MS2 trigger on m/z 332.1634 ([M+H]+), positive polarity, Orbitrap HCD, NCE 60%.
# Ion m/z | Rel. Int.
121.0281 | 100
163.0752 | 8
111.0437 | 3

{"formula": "C22H21NO2", "fragments": "163.0752 C10H11O2+, 121.0281 C7H5O2+", "smiles": "CCCOc1ccc(C(=O)Nc2ccc3c4c(cccc24)CC3)cc1"}
